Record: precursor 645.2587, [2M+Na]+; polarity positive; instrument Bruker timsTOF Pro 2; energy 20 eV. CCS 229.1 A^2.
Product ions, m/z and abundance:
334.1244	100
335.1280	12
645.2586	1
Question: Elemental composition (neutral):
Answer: C13H20F3NO4
